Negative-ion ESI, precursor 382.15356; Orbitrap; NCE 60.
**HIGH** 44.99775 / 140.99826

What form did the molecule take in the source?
[M+HCOO]-
Candidate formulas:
C17H24ClN3O2 (-1.0 ppm), C10H24ClN9S (-3.1 ppm), C9H21FN9O2P (+4.1 ppm), C18H19N5O2 (+4.4 ppm), C14H24FNO7 (+5.0 ppm); 19 CHNOPSFCl formulas within 5 ppm
Formula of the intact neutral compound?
C17H24ClN3O2
Output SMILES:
COc1ccc(Cl)cc1NC(=O)NC1CC2CCCC(C1)N2C
